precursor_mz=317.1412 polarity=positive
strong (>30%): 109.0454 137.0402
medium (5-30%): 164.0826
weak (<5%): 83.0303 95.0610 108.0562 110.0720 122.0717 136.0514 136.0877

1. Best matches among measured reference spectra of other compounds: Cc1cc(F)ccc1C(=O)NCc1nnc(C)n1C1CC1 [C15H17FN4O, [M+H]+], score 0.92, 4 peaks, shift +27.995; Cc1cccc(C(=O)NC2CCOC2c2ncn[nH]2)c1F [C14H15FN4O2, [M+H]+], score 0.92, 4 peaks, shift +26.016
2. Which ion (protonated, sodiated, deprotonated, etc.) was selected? [M+H]+
3. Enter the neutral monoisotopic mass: 316.1336
4. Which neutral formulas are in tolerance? C16H17FN4O2 (+1.2 ppm), C8H21FN6O4S (+3.2 ppm), C15H22ClFN2O2 (-4.6 ppm); 47 CHNOPSFCl formulas within 10 ppm
5. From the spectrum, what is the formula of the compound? C16H17FN4O2
6. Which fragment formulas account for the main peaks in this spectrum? 137.0402 C8H6FO+; 109.0454 C7H6F+
7. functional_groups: amide; lactam; benzene ring; pyrazole; aryl fluoride
8. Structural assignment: O=C1C(NC(=O)c2ccc(F)c(C)c2)CCN1c1cnn(C)c1
9. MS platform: Bruker timsTOF Pro 2
10. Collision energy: 40 eV
11. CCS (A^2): 177.5
